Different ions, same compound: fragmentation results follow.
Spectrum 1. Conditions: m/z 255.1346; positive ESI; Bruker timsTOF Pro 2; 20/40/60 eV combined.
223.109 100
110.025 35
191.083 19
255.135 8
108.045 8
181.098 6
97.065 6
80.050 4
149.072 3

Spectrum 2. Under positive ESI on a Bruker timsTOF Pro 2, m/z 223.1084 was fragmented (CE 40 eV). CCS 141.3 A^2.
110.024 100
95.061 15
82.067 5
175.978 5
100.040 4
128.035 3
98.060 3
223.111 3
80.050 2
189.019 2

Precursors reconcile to 254.1273 from 255.1346 as [M+H]+; 254.1273 from 223.1084 as [M+H-CH3OH]+.
1. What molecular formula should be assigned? C12H18N2O4
2. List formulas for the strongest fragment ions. from the [M+H]+ precursor, 223.109 C11H15N2O3+, 191.083 C10H11N2O2+, 181.098 C9H13N2O2+, 110.025 C5H4NO2+, 108.045 C6H6NO+
3. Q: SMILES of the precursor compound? O=C(c1cc(C)on1)N1CC(OC)CC1COC
